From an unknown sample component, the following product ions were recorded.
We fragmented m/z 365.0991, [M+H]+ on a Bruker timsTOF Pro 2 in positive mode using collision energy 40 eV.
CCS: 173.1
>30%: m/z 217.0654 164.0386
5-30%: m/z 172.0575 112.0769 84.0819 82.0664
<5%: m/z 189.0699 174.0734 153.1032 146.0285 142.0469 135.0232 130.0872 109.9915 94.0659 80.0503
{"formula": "C14H18F2N2O5S", "name": "1-{[2-(2,4-difluorophenoxy)ethyl]sulfamoyl}piperidine-4-carboxylic acid", "smiles": "c1(F)ccc(OCCNS(=O)(=O)N2CCC(C(=O)O)CC2)c(F)c1"}
